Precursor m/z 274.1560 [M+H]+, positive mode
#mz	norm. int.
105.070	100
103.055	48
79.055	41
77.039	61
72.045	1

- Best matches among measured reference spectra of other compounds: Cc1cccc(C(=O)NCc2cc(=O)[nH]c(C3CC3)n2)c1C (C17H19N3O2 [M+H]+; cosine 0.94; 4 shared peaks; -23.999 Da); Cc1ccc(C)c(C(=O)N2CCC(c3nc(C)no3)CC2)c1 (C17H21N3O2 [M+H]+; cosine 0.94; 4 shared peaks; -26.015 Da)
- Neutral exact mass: 273.1477
- What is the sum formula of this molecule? C15H19N3O2
- Assign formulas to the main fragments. 105.070 C8H9+, 103.055 C8H7+, 77.039 C6H5+
- Key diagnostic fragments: 77.039 = phenyl
- Propose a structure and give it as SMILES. Cc1noc(C)c1NC(=O)N(C)C(C)c1ccccc1
- Which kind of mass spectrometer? Bruker timsTOF Pro 2
- Which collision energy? 60 eV
- CCS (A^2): 160.6
